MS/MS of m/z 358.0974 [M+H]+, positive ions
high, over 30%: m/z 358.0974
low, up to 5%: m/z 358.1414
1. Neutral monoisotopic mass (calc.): 357.0901
2. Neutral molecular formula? C16H12F5N3O
3. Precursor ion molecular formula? C16H13F5N3O+
4. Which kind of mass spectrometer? Orbitrap ID-X
5. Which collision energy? NCE 20
